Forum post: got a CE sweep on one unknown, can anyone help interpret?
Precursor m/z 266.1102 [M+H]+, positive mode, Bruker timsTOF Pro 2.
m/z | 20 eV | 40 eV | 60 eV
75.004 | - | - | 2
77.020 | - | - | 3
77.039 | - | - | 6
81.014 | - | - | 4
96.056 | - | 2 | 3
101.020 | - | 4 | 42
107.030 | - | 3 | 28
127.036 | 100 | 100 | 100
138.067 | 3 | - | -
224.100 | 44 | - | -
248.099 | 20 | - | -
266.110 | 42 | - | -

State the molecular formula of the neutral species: C13H13F2N3O. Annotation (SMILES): CC(=O)Nc1c(C)cnn1Cc1cc(F)ccc1F.
